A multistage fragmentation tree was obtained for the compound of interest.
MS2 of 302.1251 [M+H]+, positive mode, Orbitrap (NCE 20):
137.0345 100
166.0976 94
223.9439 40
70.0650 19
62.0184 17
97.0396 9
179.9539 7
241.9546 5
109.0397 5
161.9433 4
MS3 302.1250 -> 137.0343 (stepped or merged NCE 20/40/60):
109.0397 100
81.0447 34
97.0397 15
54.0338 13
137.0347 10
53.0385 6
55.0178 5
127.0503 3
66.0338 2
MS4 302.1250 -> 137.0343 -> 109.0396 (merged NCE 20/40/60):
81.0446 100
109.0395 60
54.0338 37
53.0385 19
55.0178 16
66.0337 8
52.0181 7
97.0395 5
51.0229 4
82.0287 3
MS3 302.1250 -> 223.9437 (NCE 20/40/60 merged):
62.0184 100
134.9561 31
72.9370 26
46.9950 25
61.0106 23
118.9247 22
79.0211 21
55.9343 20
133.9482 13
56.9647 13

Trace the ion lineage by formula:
C14H16N5O3+ -(C8H11N3O)-> C6H5N2O2+ -(CO)-> C5H5N2O+
{"formula": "C14H15N5O3", "smiles": "O=C(Cn1ncccc1=O)N1CCC(Oc2cnccn2)C1"}
